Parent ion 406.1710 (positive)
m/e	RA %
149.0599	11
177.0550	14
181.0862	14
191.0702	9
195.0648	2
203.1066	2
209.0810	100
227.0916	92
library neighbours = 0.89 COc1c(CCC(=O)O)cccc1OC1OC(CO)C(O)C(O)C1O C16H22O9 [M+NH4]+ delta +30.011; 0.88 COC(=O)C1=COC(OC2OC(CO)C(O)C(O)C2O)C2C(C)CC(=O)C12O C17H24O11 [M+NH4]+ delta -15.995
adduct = [M+NH4]+
candidate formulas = C17H24O10 (+0.6 ppm), C12H21FN10S2 (-1.1 ppm), C8H21ClF4N8O3 (+2.7 ppm), C18H25FO6S (+4.1 ppm), C12H18F2N10OS (+4.6 ppm); 62 CHNOPSFCl formulas within 5 ppm
formula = C17H24O10
fragments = 227.0916 C11H15O5+, 209.0810 C11H13O4+, 191.0702 C11H11O3+, 181.0862 C10H13O3+, 177.0550 C10H9O3+, 149.0599 C9H9O2+
class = Prenol lipids / Terpene glycosides
np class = Terpenoids > Monoterpenoids > Iridoids monoterpenoids
name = Geniposide
smiles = O1C=C(C(=O)OC)C2CC=C(CO)C2C1OC1OC(CO)C(O)C(O)C1O
main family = Rubiaceae
instrument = Orbitrap ID-X
collision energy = NCE 15%
